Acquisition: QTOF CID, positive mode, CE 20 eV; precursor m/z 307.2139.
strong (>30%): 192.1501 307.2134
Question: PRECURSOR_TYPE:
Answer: [M+H]+
Question: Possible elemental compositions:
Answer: C15H31ClN2O2 (-2.6 ppm), C16H26N4O2 (+3.4 ppm), C13H30N4O2S (-7.6 ppm); 12 CHNOPSFCl formulas within 10 ppm
Question: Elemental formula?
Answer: C16H26N4O2
Question: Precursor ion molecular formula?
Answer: C16H27N4O2+
Question: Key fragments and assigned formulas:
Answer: 192.1501 C11H18N3+
Question: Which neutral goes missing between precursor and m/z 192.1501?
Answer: C5H9NO2
Question: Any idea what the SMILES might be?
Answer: CC(C(=O)N1CCOCC1)N1CCC(c2cnn(C)c2)CC1
